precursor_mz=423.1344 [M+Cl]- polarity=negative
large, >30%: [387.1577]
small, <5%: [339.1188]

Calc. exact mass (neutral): 388.1648
Formula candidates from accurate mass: C21H20N6O2 (+0.6 ppm), C16H23F3N6S (-1.8 ppm), C18H24ClF3N4 (+2.2 ppm); 54 CHNOPSFCl formulas within 5 ppm
Elemental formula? C21H20N6O2
Losses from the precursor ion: ClH (hydrogen chloride) to 387.1577
What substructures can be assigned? amide, benzene ring, morpholine, imidazole, pyrazole
Give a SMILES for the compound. O=C(Nc1ccc2nc(N3CCOCC3)[nH]c2c1)c1cn[nH]c1-c1ccccc1
Instrument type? Orbitrap ID-X
CE: NCE 20
